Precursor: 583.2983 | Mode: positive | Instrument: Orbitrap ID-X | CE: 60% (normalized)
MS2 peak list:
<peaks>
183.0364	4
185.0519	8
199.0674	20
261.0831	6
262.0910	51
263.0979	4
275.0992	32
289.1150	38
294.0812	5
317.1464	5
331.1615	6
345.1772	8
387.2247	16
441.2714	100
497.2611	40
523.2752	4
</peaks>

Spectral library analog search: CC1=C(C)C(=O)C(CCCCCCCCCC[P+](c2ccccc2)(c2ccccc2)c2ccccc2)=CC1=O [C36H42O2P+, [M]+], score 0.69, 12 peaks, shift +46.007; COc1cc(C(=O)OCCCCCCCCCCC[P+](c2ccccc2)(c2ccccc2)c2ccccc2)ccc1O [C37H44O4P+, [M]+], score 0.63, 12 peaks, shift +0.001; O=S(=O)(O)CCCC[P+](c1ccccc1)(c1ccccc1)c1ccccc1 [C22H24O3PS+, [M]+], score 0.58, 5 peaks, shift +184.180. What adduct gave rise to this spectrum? [M]+. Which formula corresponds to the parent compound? C37H44O4P+. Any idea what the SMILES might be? COC1=C(OC)C(=O)C(CCCCCCCCCC[P+](c2ccccc2)(c2ccccc2)c2ccccc2)=C(C)C1=O. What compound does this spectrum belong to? mitoquinone.
